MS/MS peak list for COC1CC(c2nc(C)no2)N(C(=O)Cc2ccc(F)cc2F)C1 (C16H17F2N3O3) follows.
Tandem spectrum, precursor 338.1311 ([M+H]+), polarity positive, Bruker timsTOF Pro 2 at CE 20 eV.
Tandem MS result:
100.076,100.0;
338.132,46.1;
184.109,45.7;
254.099,38.1;
127.036,14.3;
68.050,2.6
